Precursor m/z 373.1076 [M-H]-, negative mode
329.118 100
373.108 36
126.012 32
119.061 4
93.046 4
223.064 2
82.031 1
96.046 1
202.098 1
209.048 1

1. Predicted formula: C18H19ClN4O3
2. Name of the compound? 6-(4-{[(4-chlorophenyl)carbamoyl]methyl}piperazin-1-yl)pyridine-2-carboxylic acid
3. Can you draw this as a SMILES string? O=C(CN1CCN(c2cccc(C(=O)O)n2)CC1)Nc1ccc(Cl)cc1
4. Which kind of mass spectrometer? Bruker timsTOF Pro 2
5. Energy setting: stepped 20/40/60 eV
6. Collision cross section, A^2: 188.2
